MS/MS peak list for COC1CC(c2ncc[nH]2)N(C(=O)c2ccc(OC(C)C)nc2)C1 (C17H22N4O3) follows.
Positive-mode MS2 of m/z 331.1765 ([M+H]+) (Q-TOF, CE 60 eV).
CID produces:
66.033 6
69.044 4
78.034 7
94.029 44
95.060 2
119.061 35
122.024 100
